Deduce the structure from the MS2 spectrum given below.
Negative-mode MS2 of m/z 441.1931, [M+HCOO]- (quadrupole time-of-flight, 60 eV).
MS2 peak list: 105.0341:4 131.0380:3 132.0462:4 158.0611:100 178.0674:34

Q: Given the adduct [M+HCOO]-, what is the neutral mass? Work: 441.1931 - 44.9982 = 396.1949 Da.
10 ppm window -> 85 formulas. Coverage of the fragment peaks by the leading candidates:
C25H24N4O -0.3 ppm, 100%
C20H24F4N4 +3.0 ppm, 100%
C22H25FN4O2 -3.2 ppm, 100%
Coverage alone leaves C22H25FN4O2 and C25H24N4O tied. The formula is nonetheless C22H25FN4O2 (-3.2 ppm, RDBE 12).
Assigned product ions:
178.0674 C10H9FNO-, loss of C13H17N3O3
158.0611 C10H8NO-, loss of C13H18FN3O3
105.0341 C7H5O-, loss of C16H21FN4O3
Proposed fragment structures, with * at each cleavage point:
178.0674 *c1cc(N2CCCC2=O)ccc1F
158.0611 *c1ccc(N2CCCC2=O)cc1*
Compound: 2-fluoro-5-(2-oxopyrrolidin-1-yl)-N-{[2-(piperidin-1-yl)pyridin-4-yl]methyl}benzamide. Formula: C22H25FN4O2. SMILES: O=C(NCc1ccnc(N2CCCCC2)c1)c1cc(N2CCCC2=O)ccc1F.
